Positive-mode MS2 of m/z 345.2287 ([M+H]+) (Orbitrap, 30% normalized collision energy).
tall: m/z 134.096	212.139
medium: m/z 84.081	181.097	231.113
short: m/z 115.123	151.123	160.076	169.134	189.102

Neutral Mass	344.2212
Precursor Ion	C19H29N4O2+
Fragments	212.139 C10H18N3O2+; 181.097 C9H13N2O2+; 134.096 C9H12N+
Diagnostic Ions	84.081 = tetrahydropyridinium (piperidine type)
Formula	C19H28N4O2
Rdbe	8
Groups	amide; secondary amine; urea; benzene ring; piperidine
Smiles	CNC1CCCN(C(=O)CCNC(=O)N2CCc3ccccc3C2)C1
